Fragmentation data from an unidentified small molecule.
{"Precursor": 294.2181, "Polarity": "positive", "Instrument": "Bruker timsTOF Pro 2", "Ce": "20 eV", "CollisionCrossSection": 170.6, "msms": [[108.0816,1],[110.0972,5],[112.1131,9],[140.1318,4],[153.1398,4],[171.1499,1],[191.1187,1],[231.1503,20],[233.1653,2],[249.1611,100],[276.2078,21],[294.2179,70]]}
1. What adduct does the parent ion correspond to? [M+H]+
2. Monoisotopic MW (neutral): 293.2103
3. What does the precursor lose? H2O (water) to 276.2078, C2H7N (dimethylamine or ethylamine) to 249.1611
4. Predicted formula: C16H27N3O2
5. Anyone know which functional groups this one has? alcohol; tertiary amine; piperidine
6. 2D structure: C1CN(Cc2noc3c2CCCC3)CCC1(O)CN(C)C
7. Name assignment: 4-[(dimethylamino)methyl]-1-[(4,5,6,7-tetrahydro-1,2-benzoxazol-3-yl)methyl]piperidin-4-ol
